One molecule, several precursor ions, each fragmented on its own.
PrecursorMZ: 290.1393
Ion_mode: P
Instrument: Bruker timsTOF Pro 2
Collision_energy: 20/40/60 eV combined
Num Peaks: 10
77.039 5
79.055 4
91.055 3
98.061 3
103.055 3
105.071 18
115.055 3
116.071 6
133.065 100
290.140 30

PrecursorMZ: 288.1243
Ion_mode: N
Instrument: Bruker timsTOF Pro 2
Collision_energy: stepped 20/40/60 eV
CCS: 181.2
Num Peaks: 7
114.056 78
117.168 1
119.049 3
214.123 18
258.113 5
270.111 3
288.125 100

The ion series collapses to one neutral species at 289.1320 from 290.1393 as [M+H]+, 289.1316 from 288.1243 as [M-H]-.
Question: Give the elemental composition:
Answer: C16H19NO4
Question: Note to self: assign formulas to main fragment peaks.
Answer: from the [M+H]+ precursor, 133.065 C9H9O+; 116.071 C5H10NO2+; 105.071 C8H9+; 79.055 C6H7+; 77.039 C6H5+
Question: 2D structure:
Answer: O=C(O)C1CCN(C(=O)CC2OCCc3ccccc32)C1
